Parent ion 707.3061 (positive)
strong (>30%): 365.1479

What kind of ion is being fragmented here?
[2M+Na]+
Exact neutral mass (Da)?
342.1580
Determine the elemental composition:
C19H22N2O4
Instrument:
Bruker timsTOF Pro 2
Which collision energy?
stepped 20/40/60 eV
CCS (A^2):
271.2
